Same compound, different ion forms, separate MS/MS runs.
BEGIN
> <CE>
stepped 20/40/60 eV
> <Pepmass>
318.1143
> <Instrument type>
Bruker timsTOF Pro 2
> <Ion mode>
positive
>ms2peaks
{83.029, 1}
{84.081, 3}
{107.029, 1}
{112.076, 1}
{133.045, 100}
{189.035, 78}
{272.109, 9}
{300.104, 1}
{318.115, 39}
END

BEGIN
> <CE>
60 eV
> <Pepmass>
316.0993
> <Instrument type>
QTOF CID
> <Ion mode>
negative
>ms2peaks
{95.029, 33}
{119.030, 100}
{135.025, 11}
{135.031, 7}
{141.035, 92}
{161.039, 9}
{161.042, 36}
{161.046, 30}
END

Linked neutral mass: 317.1070 from 318.1143 as [M+H]+, 317.1066 from 316.0993 as [M-H]-
Question: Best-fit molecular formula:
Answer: C17H16FNO4
Question: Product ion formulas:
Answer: from the [M+H]+ precursor, 272.109 C16H15FNO2+, 189.035 C11H6FO2+, 133.045 C9H6F+
Question: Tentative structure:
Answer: CC1(C(=O)O)CCN(C(=O)c2ccc(-c3ccc(F)cc3)o2)C1
